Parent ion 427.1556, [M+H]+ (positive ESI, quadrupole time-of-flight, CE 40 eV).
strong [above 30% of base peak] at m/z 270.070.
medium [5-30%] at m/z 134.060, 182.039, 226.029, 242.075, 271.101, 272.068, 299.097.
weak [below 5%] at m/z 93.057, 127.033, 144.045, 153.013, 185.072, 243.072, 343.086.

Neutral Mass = 426.1474
Candidate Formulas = C20H22N6O3S (+2.1 ppm), C13H30F3N4O2PS2 (-3.9 ppm), C11H28ClFN6O6S (+4.6 ppm), C23H24FN2O3P (-5.9 ppm); 212 CHNOPSFCl formulas within 10 ppm
Formula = C20H22N6O3S
Fragments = 182.039 C7H8N3OS+; 93.057 C6H7N+
Smiles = CC(C)(C)OC(=O)N1CCc2nc(NC(=O)c3cn(-c4ccccc4)nn3)sc2C1
